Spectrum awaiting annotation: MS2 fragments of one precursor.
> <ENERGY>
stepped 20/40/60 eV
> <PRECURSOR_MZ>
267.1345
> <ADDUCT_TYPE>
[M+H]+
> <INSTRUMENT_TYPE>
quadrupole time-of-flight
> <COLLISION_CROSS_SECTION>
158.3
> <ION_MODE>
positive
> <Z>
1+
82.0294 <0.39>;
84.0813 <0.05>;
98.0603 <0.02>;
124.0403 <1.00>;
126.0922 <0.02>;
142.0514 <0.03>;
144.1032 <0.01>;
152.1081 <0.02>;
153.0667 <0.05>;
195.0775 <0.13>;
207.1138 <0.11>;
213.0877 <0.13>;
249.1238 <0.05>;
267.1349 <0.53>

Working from [M+H]+: M = 267.1345 - 1.0073 = 266.1272 Da.
Mass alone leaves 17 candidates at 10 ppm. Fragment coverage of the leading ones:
C13H18N2O4 +2.1 ppm, 98%
C11H20F2N2OS +2.9 ppm, 40%
C7H19N6O3P +6.0 ppm, 48%
Chosen: C13H18N2O4. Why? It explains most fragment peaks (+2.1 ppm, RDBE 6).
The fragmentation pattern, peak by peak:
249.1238 C13H17N2O3+, loss of water (H2O)
213.0877 C9H13N2O4+, loss of C4H6
207.1138 C11H15N2O2+, loss of acetic acid (C2H4O2)
195.0775 C9H11N2O3+, loss of C4H8O
153.0667 C7H9N2O2+, loss of C6H10O2
142.0514 C6H8NO3+, loss of C7H11NO
124.0403 C6H6NO2+, loss of C7H13NO2
84.0813 C5H10N+, loss of C8H9NO4
82.0294 C4H4NO+, loss of C9H15NO3
Candidate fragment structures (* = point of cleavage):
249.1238 *C(=O)CCN(CC1CC1)C(=O)c1c(C)noc1C
213.0877 *N(CCC(=O)O)C(=O)c1c(C)noc1C
207.1138 *CN(CC1CC1)C(=O)c1c(C)noc1C
195.0775 *C(=O)CCN(*)C(=O)c1c(C)noc1C
Conclusion: 3-[N-(cyclopropylmethyl)-1-(3,5-dimethyl-1,2-oxazol-4-yl)formamido]propanoic acid, C13H18N2O4, Cc1noc(C)c1C(=O)N(CCC(=O)O)CC1CC1.
